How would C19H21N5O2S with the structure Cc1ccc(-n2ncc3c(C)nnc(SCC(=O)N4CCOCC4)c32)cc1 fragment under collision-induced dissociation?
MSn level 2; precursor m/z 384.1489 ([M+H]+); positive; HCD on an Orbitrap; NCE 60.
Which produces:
- S over 30%: 269.086
- M 5 to 30%: 135.026,150.037,201.048,210.103,236.106,237.114,297.081
